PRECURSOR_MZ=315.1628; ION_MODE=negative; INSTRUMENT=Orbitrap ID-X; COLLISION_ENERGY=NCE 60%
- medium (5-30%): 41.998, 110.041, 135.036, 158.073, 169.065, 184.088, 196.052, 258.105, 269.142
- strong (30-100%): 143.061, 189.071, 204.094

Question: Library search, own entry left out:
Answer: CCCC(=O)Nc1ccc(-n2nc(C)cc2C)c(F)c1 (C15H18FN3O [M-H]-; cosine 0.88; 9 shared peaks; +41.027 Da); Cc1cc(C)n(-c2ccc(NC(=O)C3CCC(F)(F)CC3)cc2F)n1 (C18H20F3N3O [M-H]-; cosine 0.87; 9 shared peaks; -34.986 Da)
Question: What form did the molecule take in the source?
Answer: [M-H]-
Question: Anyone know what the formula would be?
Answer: C17H21FN4O
Question: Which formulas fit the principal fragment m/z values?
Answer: 269.142 C15H17N4O-, 258.105 C14H13FN3O-, 204.094 C11H11FN3-, 196.052 C11H6N3O-, 184.088 C11H10N3-, 169.065 C10H7N3-, 110.041 C6H5FN-, 41.998 CNO-
Question: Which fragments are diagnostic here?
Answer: 41.998 = cyanate
Question: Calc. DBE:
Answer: 9
Question: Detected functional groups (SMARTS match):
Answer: amide, tertiary amine, benzene ring, pyrrolidine, pyrazole, aryl fluoride
Question: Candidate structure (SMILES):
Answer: C1(C(=O)Nc2ccc(-n3nc(C)cc3C)c(F)c2)CCN(C)C1
